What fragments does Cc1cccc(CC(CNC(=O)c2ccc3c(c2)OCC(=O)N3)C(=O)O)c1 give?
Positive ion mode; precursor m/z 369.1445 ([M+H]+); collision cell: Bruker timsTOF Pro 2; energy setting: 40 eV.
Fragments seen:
[131.086, 8] <C10H11+>; [147.082, 4] <C10H11O+>; [148.040, 13] <C8H6NO2+>; [150.056, 3] <C8H8NO2+>; [159.081, 12] <C11H11O+>; [176.035, 100] <C9H6NO3+>
